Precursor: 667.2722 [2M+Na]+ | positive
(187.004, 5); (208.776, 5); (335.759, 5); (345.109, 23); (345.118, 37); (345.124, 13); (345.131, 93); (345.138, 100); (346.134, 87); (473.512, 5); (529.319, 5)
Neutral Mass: 322.1430
Formula: C18H18N4O2
Instrument: Bruker timsTOF Pro 2
Collision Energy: 20 eV
Ccs: 260.6
